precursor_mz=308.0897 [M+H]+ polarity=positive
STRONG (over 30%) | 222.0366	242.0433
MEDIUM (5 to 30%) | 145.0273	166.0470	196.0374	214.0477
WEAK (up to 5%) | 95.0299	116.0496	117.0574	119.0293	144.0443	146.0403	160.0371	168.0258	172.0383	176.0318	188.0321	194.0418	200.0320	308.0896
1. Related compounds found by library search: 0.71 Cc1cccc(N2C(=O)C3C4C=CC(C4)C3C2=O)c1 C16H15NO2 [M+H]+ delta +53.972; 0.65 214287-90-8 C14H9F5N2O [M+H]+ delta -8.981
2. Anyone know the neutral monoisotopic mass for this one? 307.0820
3. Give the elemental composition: C16H12F3NO2
4. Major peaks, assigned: 242.0433 C11H7F3NO2+, 222.0366 C11H6F2NO2+, 214.0477 C10H7F3NO+, 196.0374 C10H5F3N+, 145.0273 C9H5O2+
5. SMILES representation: O=C1C2C3C=CC(C3)C2C(=O)N1c1cccc(C(F)(F)F)c1
6. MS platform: Bruker timsTOF Pro 2
7. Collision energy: 20/40/60 eV combined
